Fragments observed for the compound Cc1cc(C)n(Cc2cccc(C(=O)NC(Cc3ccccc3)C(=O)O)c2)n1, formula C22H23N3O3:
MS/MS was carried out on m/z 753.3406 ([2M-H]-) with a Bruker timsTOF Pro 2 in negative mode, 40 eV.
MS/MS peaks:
- Intense (>30%): 376.167
- Moderate (5-30%): 332.177
- Faint (<5%): 228.114
Ion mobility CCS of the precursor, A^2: 275.8
